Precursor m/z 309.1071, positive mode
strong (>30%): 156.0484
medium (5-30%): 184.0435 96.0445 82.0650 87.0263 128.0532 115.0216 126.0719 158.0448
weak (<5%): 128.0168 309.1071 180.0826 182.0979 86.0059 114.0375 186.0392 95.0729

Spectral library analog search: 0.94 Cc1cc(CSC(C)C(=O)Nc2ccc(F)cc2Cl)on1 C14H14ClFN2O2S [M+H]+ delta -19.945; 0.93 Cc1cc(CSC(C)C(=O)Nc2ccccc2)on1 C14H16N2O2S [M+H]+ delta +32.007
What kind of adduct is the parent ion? [M+H]+
Candidate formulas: C9H16F4N2O5 (+0.9 ppm), C15H17FN2O2S (+1.1 ppm), C10H13ClN10 (-4.9 ppm); 53 CHNOPSFCl formulas within 10 ppm
What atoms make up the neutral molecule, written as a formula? C15H17FN2O2S
Annotated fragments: 184.0435 C8H10NO2S+; 128.0532 C6H10NS+; 126.0719 C7H9FN+; 96.0445 C5H6NO+; 87.0263 C4H7S+
Anyone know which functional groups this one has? amide; thioether; benzene ring; aryl fluoride
Tentative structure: Cc1cc(CSC(C)C(=O)Nc2ccc(C)c(F)c2)on1
MS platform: Bruker timsTOF Pro 2
CE: 20 eV
CCS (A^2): 166.5
